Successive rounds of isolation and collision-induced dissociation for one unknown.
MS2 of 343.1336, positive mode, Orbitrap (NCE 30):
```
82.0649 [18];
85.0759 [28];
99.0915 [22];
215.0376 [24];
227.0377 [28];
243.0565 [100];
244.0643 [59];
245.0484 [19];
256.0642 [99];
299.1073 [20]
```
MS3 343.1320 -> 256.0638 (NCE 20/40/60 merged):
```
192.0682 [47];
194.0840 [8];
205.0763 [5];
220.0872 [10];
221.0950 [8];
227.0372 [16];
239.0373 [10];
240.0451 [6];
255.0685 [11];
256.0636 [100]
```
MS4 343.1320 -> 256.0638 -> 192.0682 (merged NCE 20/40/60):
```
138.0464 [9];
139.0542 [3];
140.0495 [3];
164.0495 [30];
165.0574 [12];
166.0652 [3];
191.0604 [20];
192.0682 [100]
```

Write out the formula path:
C18H20ClN4O+ -(C4H9NO)-> C14H11ClN3+ -(CH3ClN)-> C13H8N2+
- Precursor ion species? [M+H]+
- Candidate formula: C18H19ClN4O
- Structural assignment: C[N+]1([O-])CCN(C2=Nc3cc(Cl)ccc3Nc3ccccc32)CC1
- Can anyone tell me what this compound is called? Clozapine N-oxide
